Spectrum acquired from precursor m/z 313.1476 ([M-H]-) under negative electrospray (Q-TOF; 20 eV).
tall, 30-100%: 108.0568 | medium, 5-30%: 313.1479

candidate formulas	C17H19FN4O (+1.9 ppm), C11H24ClFN4O3 (+8.8 ppm), C15H29Cl2FO (-9.8 ppm); 35 CHNOPSFCl formulas within 10 ppm
formula	C17H19FN4O
fragments	108.0568 C5H6N3-
smiles	Cc1nnccc1NC(=O)NCC1(c2cccc(F)c2)CCC1
name	3-{[1-(3-fluorophenyl)cyclobutyl]methyl}-1-(3-methylpyridazin-4-yl)urea
